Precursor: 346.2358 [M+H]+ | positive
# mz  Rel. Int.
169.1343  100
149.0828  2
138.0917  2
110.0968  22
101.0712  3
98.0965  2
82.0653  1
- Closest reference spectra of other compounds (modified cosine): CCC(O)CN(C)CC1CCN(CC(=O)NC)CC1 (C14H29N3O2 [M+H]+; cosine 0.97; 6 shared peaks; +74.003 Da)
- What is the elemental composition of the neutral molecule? C17H27N7O
- Deduced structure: CNC(=O)CN1CCC(CN(C)c2c(C)c(C)nc3ncnn23)CC1
- Which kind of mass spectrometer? Bruker timsTOF Pro 2
- Which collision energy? 40 eV
- CCS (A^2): 179.3
